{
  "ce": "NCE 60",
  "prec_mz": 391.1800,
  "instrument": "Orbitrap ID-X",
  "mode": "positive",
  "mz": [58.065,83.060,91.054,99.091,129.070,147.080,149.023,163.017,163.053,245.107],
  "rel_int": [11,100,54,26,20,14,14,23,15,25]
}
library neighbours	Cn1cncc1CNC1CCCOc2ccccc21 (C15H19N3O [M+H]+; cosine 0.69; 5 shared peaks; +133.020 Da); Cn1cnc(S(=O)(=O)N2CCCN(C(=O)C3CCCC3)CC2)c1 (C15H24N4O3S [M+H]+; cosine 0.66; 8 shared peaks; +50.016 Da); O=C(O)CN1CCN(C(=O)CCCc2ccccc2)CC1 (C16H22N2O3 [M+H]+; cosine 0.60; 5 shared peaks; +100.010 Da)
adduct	[M+H]+
formula	C19H26N4O3S
fragments	163.053 C5H11N2O2S+; 129.070 C10H9+; 99.091 C5H11N2+; 91.054 C7H7+; 83.060 C4H7N2+
diagnostic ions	91.054 = benzyl/tropylium
smiles	Cn1cnc(S(=O)(=O)N2CCCN(C(=O)CCCc3ccccc3)CC2)c1
